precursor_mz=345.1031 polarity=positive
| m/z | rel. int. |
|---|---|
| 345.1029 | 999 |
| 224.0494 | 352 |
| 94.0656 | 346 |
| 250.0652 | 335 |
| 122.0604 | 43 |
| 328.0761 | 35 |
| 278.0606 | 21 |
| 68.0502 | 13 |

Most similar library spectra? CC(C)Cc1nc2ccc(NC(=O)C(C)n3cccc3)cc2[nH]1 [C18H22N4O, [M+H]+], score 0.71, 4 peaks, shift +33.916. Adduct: [M+H]+. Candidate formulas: C11H11F3N8O2 (+0.3 ppm), C16H16N4O3S (+4.4 ppm), C14H18FN2O5P (+6.1 ppm); 92 CHNOPSFCl formulas within 10 ppm. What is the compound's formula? C16H16N4O3S. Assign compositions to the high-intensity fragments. 328.0761 C16H14N3O3S+; 250.0652 C11H12N3O2S+; 224.0494 C9H10N3O2S+; 122.0604 C7H8NO+; 94.0656 C6H8N+. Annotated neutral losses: H3N (ammonia) to 328.0761. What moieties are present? amide; furan; thiazole. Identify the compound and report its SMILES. Cc1oc(C(N)=O)cc1-c1csc(NC(=O)C(C)n2cccc2)n1. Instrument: Bruker timsTOF Pro 2. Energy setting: 20 eV.
